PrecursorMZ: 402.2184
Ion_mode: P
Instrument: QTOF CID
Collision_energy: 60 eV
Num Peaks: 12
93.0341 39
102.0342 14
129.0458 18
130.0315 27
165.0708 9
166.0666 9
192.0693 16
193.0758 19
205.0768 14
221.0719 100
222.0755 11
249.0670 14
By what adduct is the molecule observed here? [M+H]+
Neutral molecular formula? C25H27N3O2
Chemical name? 4-[2-(cyclopentylmethyl)pyrrolidine-1-carbonyl]-2-phenyl-1,2-dihydrophthalazin-1-one
What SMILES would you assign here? O=C(c1nn(-c2ccccc2)c(=O)c2ccccc12)N1CCCC1CC1CCCC1
